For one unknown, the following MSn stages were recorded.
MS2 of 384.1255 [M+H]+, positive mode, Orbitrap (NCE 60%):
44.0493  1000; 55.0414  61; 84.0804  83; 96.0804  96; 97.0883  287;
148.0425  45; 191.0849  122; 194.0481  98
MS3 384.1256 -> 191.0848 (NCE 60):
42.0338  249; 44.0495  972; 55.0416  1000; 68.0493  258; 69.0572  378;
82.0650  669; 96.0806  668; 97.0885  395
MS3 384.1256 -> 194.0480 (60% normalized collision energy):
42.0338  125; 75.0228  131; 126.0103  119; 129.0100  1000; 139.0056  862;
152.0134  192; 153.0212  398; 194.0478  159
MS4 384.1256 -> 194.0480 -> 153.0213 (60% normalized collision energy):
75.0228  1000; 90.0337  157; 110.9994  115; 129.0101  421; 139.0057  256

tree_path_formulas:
C16H23ClN5O2S+ -(C9H8ClN3)-> C7H15N2O2S+
C16H23ClN5O2S+ -(C7H14N2O2S)-> C9H9ClN3+ -(C2H3N)-> C7H6ClN2+
Question: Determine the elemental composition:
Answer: C16H22ClN5O2S
Question: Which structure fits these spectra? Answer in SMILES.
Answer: CNS(=O)(=O)C1CCN(Cc2nnc(-c3ccc(Cl)cc3)n2C)CC1
